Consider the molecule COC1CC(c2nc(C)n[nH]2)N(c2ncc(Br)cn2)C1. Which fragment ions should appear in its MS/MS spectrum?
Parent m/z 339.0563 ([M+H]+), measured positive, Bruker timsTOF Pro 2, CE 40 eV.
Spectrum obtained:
peak_mz;relative abundance;ion
84.057;8.4;C3H6N3+
119.049;11.3;
134.072;69.8;C7H8N3+
145.064;2.0;
156.940;7.8;C4H2BrN2+
173.967;17.9;C4H5BrN3+
185.967;4.5;C5H5BrN3+
197.967;100.0;C6H5BrN3+
199.982;13.4;C6H7BrN3+
214.970;13.7;
223.982;56.5;C8H7BrN3+
229.993;88.2;C7H9BrN3O+
256.008;5.7;C9H11BrN3O+
307.030;2.5;C11H12BrN6+
Collision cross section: 166.9
